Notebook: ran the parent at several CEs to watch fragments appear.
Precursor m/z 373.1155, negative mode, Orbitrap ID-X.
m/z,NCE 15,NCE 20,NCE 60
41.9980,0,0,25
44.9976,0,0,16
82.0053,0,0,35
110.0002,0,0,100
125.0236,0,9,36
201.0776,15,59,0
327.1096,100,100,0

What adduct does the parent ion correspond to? [M+HCOO]-. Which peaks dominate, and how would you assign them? 327.1096 C16H15N4O4-, 201.0776 C10H9N4O-, 41.9980 CNO-. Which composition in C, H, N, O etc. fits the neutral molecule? C16H16N4O4. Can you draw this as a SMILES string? COc1coc(C(=O)NCCCc2nnc3ccccn23)cc1=O.
